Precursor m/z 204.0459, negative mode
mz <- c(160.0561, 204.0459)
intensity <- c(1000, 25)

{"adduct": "[M-H]-", "neutral_mass": "205.0539", "formula": "C11H8FNO2", "fragments": "160.0561 C10H7FN-", "groups": "carboxylic acid, benzene ring, aryl fluoride", "smiles": "O=C(O)c1c[nH]cc1-c1ccc(F)cc1", "instrument": "Orbitrap ID-X", "collision_energy": "NCE 20"}
